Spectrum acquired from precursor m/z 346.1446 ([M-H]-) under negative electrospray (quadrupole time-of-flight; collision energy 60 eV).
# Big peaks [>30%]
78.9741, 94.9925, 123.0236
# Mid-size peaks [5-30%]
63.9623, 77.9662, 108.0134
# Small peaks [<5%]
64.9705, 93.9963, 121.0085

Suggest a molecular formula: C14H25N3O5S
Candidate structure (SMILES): CCN(CC(C)C#N)S(=O)(=O)N1CCC(COC)(C(=O)O)CC1
